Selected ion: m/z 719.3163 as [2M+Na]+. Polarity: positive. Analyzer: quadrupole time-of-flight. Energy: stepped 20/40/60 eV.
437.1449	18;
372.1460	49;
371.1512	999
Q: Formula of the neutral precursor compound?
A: C17H24N4O2S
Q: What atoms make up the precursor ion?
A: C34H48N8NaO4S2+
Q: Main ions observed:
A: 371.1512 C17H24N4NaO2S+
Q: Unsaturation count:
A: 8
